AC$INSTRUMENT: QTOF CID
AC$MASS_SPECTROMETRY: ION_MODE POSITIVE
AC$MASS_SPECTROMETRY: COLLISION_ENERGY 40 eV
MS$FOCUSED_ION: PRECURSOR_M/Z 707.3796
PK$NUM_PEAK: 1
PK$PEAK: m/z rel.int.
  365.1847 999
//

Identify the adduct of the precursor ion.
[2M+Na]+
Give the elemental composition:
C20H26N2O3
Which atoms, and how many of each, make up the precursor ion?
C40H52N4NaO6+
Sum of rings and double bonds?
9
